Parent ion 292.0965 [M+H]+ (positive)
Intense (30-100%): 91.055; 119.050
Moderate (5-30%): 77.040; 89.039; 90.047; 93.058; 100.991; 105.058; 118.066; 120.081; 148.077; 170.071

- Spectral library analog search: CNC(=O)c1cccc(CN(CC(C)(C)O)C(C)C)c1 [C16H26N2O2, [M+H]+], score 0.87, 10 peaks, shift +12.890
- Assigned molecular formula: C13H14ClN5O
- Can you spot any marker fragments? 91.055 = benzyl/tropylium, 77.040 = phenyl
- Anyone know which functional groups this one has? amide; benzene ring; pyrimidine; aryl chloride
- Any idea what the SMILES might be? N(Cc1cccc(C(=O)NC)c1)c1ncnc(N)c1Cl
- Instrument: Bruker timsTOF Pro 2
- Collision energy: 60 eV
- Collision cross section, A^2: 166.1
